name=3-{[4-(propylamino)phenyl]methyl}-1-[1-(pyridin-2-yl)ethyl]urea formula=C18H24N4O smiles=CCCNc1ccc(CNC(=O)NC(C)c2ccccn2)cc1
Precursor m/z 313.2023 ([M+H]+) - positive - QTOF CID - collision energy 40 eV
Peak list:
HIGH [30-100%] | 148.1129 [C10H14N+],106.0656 [C7H8N+]
MID [5-30%] | 149.0698
LOW [0-5%] | 119.0747 [C8H9N+],123.0942 [C7H11N2+]
Collision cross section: 180.7
